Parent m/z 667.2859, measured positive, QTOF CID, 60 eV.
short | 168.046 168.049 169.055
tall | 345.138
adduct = [2M+Na]+
neutral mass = 322.1493
formula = C17H20F2N2O2
precursor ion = C34H40F4N4NaO4+
name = N-{[1-(2,4-difluorophenyl)cyclopropyl]methyl}-2-(2-oxopiperidin-1-yl)acetamide
smiles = O=C(CN1CCCCC1=O)NCC1(c2ccc(F)cc2F)CC1
